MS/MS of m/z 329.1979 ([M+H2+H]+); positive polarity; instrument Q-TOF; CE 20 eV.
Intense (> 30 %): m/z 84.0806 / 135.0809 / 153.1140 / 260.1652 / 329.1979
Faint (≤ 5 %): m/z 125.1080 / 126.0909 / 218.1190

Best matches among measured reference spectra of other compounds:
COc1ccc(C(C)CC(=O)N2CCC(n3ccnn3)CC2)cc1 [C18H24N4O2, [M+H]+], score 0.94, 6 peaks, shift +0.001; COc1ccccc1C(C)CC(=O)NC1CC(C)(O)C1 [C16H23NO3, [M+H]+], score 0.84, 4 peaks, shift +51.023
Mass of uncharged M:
326.1743
Candidate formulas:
C18H22N4O2 (+2.1 ppm), C14H27FO7 (+2.7 ppm), C17H27ClN2O2 (-3.5 ppm), C15H26ClF3N2 (+4.0 ppm); 33 CHNOPSFCl formulas within 10 ppm
What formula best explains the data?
C18H22N4O2
Composition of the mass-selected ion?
C18H25N4O2+
Major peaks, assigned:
135.0809 C9H11O+; 84.0806 C5H10N+
Compound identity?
N-{1-[(cyclopropylmethyl)carbamoyl]cyclopentyl}-1H-indazole-7-carboxamide
SMILES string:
O=C(NC1(C(=O)NCC2CC2)CCCC1)c1cccc2cn[nH]c12
